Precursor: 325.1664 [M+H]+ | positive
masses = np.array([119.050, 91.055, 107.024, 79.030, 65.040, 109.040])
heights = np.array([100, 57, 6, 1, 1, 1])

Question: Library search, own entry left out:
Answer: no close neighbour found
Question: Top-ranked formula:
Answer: C18H20N4O2
Question: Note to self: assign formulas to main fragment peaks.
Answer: 119.050 C8H7O+; 107.024 C5H3N2O+; 91.055 C7H7+
Question: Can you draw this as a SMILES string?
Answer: Cc1ccccc1C(=O)NC1CCN(C(=O)c2cncnc2)CC1
Question: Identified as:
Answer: 2-methyl-N-[1-(pyrimidine-5-carbonyl)piperidin-4-yl]benzamide
Question: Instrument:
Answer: Bruker timsTOF Pro 2
Question: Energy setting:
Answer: 40 eV
Question: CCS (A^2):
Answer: 256.9
